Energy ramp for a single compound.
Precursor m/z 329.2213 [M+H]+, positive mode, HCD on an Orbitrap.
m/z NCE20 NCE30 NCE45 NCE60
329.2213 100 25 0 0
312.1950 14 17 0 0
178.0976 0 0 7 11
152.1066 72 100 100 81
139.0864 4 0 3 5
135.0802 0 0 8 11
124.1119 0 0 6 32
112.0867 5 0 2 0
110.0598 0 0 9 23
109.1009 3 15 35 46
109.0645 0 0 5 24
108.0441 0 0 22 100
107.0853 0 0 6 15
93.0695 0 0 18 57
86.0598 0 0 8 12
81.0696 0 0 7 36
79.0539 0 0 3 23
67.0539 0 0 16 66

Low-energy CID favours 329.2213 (C20H29N2O2+), whereas high-energy CID favours 108.0441 (C6H6NO+).
formula: C20H28N2O2
smiles: C1CCCC1Oc1ccc(NC(=O)CC2CC3CCC(C2)N3)cc1
